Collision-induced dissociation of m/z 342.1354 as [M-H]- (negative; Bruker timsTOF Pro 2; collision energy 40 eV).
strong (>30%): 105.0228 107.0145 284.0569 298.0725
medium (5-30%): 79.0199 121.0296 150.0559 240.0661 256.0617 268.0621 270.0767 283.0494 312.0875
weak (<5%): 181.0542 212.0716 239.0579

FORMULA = C19H21NO5
SMILES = CCOc1ccc(C(=O)Nc2ccc(C(=O)OC)cc2)cc1OCC
NAME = methyl 4-(3,4-diethoxybenzamido)benzoate
